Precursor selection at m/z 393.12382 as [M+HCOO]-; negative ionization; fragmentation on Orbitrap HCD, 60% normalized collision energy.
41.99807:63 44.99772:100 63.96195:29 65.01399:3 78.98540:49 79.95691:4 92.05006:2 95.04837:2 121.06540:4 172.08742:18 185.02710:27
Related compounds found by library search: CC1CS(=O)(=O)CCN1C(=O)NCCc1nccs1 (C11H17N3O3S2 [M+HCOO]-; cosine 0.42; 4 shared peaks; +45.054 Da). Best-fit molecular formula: C16H20N4O3S. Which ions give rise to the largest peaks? 172.08742 C10H10N3-; 79.95691 O3S-; 78.98540 CH3O2S-; 63.96195 O2S-; 41.99807 CNO-. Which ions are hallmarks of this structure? 41.99807 = cyanate. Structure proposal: c1cccc(-n2nc(NC(=O)NC3(C)CCS(=O)(=O)C3)cc2C)c1.
